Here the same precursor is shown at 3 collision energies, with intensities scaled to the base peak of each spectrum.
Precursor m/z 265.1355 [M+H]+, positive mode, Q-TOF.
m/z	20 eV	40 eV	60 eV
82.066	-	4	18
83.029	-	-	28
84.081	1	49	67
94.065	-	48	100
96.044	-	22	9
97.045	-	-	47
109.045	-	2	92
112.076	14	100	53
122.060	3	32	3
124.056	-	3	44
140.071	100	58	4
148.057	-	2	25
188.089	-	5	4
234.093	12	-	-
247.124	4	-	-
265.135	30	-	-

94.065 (C6H8N+) becomes the base peak at high energy, while 140.071 (C7H10NO2+) holds that role at low energy.
1. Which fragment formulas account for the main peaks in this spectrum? 234.093 C13H13FNO2+, 148.057 C9H7FN+, 140.071 C7H10NO2+, 124.056 C7H7FN+, 122.060 C7H8NO+, 112.076 C6H10NO+, 109.045 C7H6F+, 97.045 C6H6F+
2. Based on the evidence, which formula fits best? C14H17FN2O2
3. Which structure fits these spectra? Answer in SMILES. Cc1cc(NC(=O)C2CCN(C)C(=O)C2)ccc1F
